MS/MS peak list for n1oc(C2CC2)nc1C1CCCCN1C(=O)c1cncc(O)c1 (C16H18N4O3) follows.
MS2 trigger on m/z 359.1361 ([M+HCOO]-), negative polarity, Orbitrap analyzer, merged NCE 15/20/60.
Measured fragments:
Abundant, over 30%: [109.0402 [C5H5N2O-] / 313.1303 [C16H17N4O3-]]
Less abundant, 5 to 30%: [203.0819 [C11H11N2O2-]]
Low abundance, up to 5%: [41.0140 [CHN2-] / 93.0215 / 175.0506 [C9H7N2O2-] / 201.0663 [C11H9N2O2-] / 286.1192 [C15H16N3O3-]]
